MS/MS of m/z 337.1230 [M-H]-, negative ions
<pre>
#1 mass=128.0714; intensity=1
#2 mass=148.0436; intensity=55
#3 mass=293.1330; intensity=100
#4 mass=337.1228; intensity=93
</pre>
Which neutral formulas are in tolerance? C16H22N2O4S (+0.7 ppm), C24H18O2 (-1.2 ppm), C9H19FN8O3S (+5.3 ppm), C12H15F5N6 (+7.2 ppm), C15H25Cl2FN2O (-7.5 ppm); 67 CHNOPSFCl formulas within 10 ppm. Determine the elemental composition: C16H22N2O4S. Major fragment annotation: 293.1330 C15H21N2O2S-; 148.0436 C5H10NO2S-. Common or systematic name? 1-[(4-methyl-1,2,3,4-tetrahydroisoquinolin-2-yl)sulfonyl]piperidine-3-carboxylic acid. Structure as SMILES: O=C(O)C1CCCN(S(=O)(=O)N2Cc3ccccc3C(C)C2)C1. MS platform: Bruker timsTOF Pro 2. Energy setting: 20 eV. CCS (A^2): 186.0.
